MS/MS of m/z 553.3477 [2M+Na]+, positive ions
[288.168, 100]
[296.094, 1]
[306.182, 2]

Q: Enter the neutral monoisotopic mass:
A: 265.1790
Q: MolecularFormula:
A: C14H23N3O2
Q: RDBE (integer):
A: 5
Q: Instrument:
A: Bruker timsTOF Pro 2
Q: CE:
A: 40 eV
Q: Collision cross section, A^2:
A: 248.4
